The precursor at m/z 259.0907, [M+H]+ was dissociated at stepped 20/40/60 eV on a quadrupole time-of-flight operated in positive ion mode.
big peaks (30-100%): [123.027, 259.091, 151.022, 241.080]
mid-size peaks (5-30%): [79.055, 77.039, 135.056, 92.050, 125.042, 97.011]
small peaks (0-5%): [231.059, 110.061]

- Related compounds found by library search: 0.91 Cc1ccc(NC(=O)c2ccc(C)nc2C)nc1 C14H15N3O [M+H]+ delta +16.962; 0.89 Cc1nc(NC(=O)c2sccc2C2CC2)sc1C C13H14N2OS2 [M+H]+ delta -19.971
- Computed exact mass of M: 258.0827
- Identify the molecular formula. C14H14N2OS
- Any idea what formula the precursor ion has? C14H15N2OS+
- Peak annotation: 241.080 C14H13N2S+, 151.022 C8H7OS+, 135.056 C7H7N2O+, 125.042 C7H9S+, 123.027 C7H7S+, 97.011 C5H5S+, 92.050 C6H6N+, 77.039 C6H5+
- Can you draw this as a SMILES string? Cc1ccnc(NC(=O)c2sccc2C2CC2)c1
- Known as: 3-cyclopropyl-N-(4-methylpyridin-2-yl)thiophene-2-carboxamide
